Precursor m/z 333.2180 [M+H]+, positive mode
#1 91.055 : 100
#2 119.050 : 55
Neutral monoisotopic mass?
332.2100
Formula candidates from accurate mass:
C19H28N2O3 (+2.2 ppm), C12H25FN8O2 (+6.8 ppm), C14H26F2N6O (-8.7 ppm); 19 CHNOPSFCl formulas within 10 ppm
So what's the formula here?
C19H28N2O3
Which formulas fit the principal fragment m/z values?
119.050 C8H7O+; 91.055 C7H7+
Top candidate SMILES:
CCCC(C)(O)C(=O)NC1CCN(C(=O)c2ccc(C)cc2)CC1
Name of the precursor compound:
2-hydroxy-2-methyl-N-[1-(4-methylbenzoyl)piperidin-4-yl]pentanamide
Which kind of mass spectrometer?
Bruker timsTOF Pro 2
Which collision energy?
60 eV
Collision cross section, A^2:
184.4
